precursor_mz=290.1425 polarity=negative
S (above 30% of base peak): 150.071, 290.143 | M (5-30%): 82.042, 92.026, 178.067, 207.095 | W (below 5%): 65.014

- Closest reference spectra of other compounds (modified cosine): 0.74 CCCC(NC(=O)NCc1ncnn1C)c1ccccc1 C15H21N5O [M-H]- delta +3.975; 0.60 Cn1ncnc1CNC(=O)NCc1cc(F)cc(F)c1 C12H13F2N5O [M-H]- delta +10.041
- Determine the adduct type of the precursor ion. [M-H]-
- Neutral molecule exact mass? 291.1495
- What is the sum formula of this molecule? C14H18FN5O
- What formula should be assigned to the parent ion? C14H17FN5O-
- What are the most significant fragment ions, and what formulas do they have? 207.095 C11H12FN2O-; 178.067 C10H9FNO-; 150.071 C9H9FN-; 92.026 C4H2N3-; 65.014 C3HN2-
- Structure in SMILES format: Cc1cc(CNC(=O)NCc2ncnn2C)cc(C)c1F
- Instrument: Bruker timsTOF Pro 2
- Collision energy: stepped 20/40/60 eV
- Collision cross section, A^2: 172.6
